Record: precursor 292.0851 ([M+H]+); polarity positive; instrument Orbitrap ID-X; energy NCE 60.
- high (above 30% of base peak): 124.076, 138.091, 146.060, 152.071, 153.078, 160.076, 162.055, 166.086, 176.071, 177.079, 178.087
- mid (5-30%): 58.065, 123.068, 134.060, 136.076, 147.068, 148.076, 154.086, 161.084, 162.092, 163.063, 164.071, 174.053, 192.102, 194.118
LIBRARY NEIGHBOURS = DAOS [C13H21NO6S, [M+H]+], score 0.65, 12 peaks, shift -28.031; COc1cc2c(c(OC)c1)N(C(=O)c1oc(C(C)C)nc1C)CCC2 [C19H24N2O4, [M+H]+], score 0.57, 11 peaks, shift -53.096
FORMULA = C11H17NO6S
FRAGMENTS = 176.071 C10H10NO2+, 166.086 C9H12NO2+, 162.055 C9H8NO2+, 153.078 C8H11NO2+, 124.076 C7H10NO+
GROUPS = alcohol, methoxy, aniline nitrogen, sulfonic acid, benzene ring
SMILES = COc1cc(NCC(O)CS(=O)(=O)O)cc(OC)c1
